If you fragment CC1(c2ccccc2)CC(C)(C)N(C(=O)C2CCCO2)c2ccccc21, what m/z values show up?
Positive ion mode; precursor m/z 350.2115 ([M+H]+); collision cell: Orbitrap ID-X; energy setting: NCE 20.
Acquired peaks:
252.1748 (100, C18H22N+), 71.0491 (62, C4H7O+), 294.1493 (48, C19H20NO2+), 350.2113 (44, C23H28NO2+), 332.2011 (7, C23H26NO+), 232.1335 (7, C14H18NO2+), 218.1178 (6, C13H16NO2+), 276.1386 (6, C19H18NO+)
